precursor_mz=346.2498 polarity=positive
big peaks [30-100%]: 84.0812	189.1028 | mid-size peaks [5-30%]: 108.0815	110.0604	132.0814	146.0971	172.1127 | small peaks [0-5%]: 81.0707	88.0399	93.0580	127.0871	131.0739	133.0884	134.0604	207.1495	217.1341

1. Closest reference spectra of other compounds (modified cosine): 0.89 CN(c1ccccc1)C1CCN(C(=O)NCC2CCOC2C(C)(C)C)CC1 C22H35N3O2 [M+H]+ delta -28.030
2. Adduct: [M+H]+
3. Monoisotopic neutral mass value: 345.2416
4. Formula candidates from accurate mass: C20H31N3O2 (+2.6 ppm), C19H36ClNO2 (-2.7 ppm), C15H32ClN7 (+5.1 ppm), C13H28FN9O (+7.1 ppm), C18H30F3N3 (+9.7 ppm); 14 CHNOPSFCl formulas within 10 ppm
5. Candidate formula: C20H31N3O2
6. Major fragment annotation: 189.1028 C11H13N2O+, 146.0971 C10H12N+, 110.0604 C6H8NO+, 108.0815 C7H10N+, 84.0812 C5H10N+
7. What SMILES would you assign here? C(=O)(NC1CCCCC1OC)N1CCC(N(C)c2ccccc2)CC1
8. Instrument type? Bruker timsTOF Pro 2
9. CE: 40 eV
10. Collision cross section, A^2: 181.9
